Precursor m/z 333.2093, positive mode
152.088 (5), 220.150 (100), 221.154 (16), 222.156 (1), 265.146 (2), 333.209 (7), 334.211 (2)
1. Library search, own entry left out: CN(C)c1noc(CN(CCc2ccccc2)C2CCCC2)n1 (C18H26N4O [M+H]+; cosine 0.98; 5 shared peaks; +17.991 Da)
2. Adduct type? [M+H]+
3. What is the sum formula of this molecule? C18H25FN4O
4. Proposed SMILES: CN(C)c1noc(CN(CCc2cccc(F)c2)C2CCCC2)n1
5. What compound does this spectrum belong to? 5-({cyclopentyl[2-(3-fluorophenyl)ethyl]amino}methyl)-N,N-dimethyl-1,2,4-oxadiazol-3-amine
6. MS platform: Bruker timsTOF Pro 2
7. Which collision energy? 20 eV
8. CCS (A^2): 176.0
